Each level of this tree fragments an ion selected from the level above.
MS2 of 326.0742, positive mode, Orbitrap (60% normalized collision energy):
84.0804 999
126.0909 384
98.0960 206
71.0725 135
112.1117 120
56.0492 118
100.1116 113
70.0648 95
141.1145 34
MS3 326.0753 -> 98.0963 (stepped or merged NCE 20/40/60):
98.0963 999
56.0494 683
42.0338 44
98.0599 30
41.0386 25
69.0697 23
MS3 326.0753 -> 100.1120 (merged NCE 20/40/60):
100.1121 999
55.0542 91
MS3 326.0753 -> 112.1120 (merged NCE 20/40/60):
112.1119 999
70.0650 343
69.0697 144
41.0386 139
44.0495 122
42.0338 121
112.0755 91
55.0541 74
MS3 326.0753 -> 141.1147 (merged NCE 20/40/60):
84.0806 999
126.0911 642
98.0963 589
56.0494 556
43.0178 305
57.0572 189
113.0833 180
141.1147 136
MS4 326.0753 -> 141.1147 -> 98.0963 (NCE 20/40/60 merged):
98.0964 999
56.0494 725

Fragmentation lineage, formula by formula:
C15H21BrNO2+ -(C9H9BrO2)-> C6H12N+
C15H21BrNO2+ -(C9H7BrO2)-> C6H14N+
C15H21BrNO2+ -(C8H7BrO2)-> C7H14N+
C15H21BrNO2+ -(C7H6BrO)-> C8H15NO+ -(C2H3O)-> C6H12N+
ADDUCT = [M+H]+
FORMULA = C15H20BrNO2
SMILES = Cc1cc(OCC(=O)N2CCC(C)CC2)ccc1Br
